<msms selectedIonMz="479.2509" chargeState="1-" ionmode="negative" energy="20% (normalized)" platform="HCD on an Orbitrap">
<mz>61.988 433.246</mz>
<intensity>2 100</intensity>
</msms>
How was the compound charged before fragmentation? [M+HCOO]-
Which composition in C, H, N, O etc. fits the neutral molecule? C22H34N4O5
Determine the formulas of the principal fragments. 433.246 C22H33N4O5-
NEUTRAL_LOSSES: CH2O2 (formic acid from the adduct) to 433.246
Inferred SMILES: COC(=O)c1c(C)[nH]c(C(=O)N2CCC(CC(=O)NCCN3CCOCC3)CC2)c1C
